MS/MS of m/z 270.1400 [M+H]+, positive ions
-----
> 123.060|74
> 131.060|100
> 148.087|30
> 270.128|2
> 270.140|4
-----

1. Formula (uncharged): C16H16FN3
2. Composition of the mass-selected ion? C16H17FN3+
3. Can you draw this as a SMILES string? CC(NCc1ccc2cn[nH]c2c1)c1ccccc1F
4. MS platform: Orbitrap ID-X
5. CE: 20% (normalized)
